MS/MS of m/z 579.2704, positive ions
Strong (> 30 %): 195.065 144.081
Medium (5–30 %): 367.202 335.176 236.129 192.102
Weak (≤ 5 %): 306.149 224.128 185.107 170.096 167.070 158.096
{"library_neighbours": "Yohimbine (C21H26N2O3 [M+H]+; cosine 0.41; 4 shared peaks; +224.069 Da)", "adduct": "[M+H]+", "candidate_formulas": "C32H38N2O8 (+0.5 ppm), C29H45ClF2O5S (-2.3 ppm), C32H38F4O5 (-4.2 ppm); 228 CHNOPSFCl formulas within 5 ppm", "formula": "C32H38N2O8", "precursor_ion": "C32H39N2O8+", "fragments": "335.176 C21H23N2O2+, 195.065 C10H11O4+, 144.081 C10H10N+", "class": "Yohimbine alkaloids", "np_class": "Alkaloids / Tryptophan alkaloids / Yohimbine-like alkaloids", "smiles": "COC(=O)C1C2CC3c4[nH]c5ccccc5c4CCN3CC2CC(OC(=O)c2cc(OC)c(OC)c(OC)c2)C1OC", "name": "Deserpidine", "instrument": "Orbitrap ID-X", "collision_energy": "NCE 45"}
